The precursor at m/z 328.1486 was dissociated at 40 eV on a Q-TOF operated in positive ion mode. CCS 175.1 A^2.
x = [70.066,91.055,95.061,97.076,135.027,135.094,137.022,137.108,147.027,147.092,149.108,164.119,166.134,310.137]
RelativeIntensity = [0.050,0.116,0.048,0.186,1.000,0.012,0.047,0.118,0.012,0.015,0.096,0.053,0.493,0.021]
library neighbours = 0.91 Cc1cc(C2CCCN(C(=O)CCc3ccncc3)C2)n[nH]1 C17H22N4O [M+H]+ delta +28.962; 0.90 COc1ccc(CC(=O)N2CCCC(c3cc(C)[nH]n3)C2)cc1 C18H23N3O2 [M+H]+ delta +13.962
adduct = [M+H]+
formula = C18H21N3OS
fragments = 166.134 C9H16N3+, 135.027 C8H7S+, 97.076 C5H9N2+
smiles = c1(C)cc(C2CCCN(C(=O)C3CSc4ccccc43)C2)n[nH]1
